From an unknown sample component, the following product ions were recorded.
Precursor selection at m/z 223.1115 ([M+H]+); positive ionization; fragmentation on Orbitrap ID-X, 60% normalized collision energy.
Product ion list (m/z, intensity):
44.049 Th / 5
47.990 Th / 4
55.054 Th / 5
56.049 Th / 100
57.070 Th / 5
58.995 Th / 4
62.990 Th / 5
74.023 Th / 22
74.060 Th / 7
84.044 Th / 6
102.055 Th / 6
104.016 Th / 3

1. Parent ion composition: C8H19N2O3S+
2. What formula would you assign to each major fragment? 74.060 C3H8NO+; 74.023 C2H4NO2+; 56.049 C3H6N+
3. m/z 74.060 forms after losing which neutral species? C5H11NO2S
4. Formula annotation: C8H18N2O3S
5. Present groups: carboxylic acid, primary amine
6. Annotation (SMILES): CCCCS(=N)(=O)CCC(N)C(=O)O
